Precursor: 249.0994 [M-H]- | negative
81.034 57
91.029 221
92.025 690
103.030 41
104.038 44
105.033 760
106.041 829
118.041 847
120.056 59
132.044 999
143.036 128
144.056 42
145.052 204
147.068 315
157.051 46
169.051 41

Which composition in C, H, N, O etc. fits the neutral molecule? C11H14N4O3. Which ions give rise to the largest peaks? 147.068 C7H7N4-; 145.052 C7H5N4-; 118.041 C6H4N3-. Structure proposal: O=C(O)C(C)(O)CNc1nccn2nc(C)cc12. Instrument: Bruker timsTOF Pro 2. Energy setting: 60 eV. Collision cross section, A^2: 158.4.
